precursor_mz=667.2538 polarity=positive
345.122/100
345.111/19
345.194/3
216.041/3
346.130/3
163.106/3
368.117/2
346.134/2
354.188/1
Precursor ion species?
[2M+Na]+
Composition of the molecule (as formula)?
C19H18N2O3
Functional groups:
amide; phenol; benzene ring
Name:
2-(3-hydroxyphenyl)-N-[2-methyl-5-(4-methyl-1,3-oxazol-2-yl)phenyl]acetamide
Predicted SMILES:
Cc1coc(-c2ccc(C)c(NC(=O)Cc3cccc(O)c3)c2)n1
MS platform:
Bruker timsTOF Pro 2
CE:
60 eV
Collision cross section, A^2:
249.8
